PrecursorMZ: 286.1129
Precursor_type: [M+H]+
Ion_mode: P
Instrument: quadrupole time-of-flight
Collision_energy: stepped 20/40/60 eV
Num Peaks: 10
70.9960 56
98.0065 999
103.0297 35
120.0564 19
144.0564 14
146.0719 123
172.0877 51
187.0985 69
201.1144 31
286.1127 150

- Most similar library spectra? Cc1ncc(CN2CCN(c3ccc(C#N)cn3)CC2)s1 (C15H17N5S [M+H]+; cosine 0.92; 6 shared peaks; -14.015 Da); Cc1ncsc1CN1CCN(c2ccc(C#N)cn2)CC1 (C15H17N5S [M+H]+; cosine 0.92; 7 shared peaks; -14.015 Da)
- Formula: C14H15N5S
- Anyone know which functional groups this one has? tertiary amine; nitrile; pyridine; piperazine; thiazole
- Structure, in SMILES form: N#Cc1ccc(N2CCN(Cc3cncs3)CC2)nc1
- So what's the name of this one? 6-{4-[(1,3-thiazol-5-yl)methyl]piperazin-1-yl}pyridine-3-carbonitrile
